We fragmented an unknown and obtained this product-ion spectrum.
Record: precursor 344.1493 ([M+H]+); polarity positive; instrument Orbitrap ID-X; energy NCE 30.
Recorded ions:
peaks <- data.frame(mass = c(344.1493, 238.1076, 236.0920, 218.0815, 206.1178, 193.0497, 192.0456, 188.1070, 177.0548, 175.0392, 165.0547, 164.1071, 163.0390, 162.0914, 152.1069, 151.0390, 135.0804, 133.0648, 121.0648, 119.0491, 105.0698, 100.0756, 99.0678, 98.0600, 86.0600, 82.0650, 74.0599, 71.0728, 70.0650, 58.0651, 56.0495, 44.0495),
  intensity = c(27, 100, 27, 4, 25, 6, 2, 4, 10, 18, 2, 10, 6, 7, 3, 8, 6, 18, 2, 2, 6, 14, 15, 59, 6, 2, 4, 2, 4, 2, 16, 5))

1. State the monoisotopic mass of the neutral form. 343.1420
2. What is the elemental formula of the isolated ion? C19H22NO5+
3. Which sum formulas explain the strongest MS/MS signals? 238.1076 C12H16NO4+; 236.0920 C12H14NO4+; 98.0600 C5H8NO+
4. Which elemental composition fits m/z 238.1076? C12H16NO4+
5. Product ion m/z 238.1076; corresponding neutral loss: C7H6O
6. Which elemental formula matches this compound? C19H21NO5
7. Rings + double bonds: 10
8. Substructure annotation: carboxylic acid; alcohol; tertiary amine; benzene ring
9. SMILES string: C1COc2ccccc2CN1CC(O)COc1ccc(C(=O)O)cc1
